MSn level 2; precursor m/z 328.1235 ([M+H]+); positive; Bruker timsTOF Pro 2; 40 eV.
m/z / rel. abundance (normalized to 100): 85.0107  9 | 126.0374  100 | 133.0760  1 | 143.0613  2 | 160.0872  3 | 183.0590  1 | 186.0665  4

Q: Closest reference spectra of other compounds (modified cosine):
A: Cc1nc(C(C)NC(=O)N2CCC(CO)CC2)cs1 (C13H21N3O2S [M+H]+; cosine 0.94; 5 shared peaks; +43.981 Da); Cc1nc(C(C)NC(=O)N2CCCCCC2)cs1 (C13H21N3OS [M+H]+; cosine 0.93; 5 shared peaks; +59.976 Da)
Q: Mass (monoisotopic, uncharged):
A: 327.1154
Q: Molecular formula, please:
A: C16H17N5OS
Q: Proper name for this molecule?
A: 1-[1-(2-methyl-1,3-thiazol-4-yl)ethyl]-3-(1-phenyl-1H-pyrazol-4-yl)urea
Q: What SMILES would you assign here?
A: c1cccc(-n2cc(NC(=O)NC(C)c3csc(C)n3)cn2)c1
